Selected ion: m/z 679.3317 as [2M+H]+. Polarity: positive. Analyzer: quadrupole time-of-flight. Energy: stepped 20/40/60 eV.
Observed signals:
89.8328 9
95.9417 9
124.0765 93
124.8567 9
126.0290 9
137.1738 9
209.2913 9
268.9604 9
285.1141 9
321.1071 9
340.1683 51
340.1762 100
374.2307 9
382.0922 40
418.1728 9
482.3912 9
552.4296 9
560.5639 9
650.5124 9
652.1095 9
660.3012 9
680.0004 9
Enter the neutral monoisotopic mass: 339.1617
Which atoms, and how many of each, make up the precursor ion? C32H51N6O6S2+
Peak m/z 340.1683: C16H26N3O3S+
State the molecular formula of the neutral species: C16H25N3O3S
Double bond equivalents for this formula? 6
What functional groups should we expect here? sulfonamide; furan; pyrazole
In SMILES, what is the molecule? Cc1nn(CC(C)C)c(C)c1S(=O)(=O)N(C)C(C)c1ccco1
Chemical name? N-[1-(furan-2-yl)ethyl]-N,3,5-trimethyl-1-(2-methylpropyl)-1H-pyrazole-4-sulfonamide
